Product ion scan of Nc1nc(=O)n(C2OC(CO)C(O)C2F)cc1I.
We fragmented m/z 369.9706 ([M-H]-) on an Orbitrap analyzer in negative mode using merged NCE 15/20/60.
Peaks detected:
126.9045:100 369.9688:20 41.9981:15 326.9635:15 236.9320:14 349.9625:5 258.9358:4 306.9586:3 199.0518:2
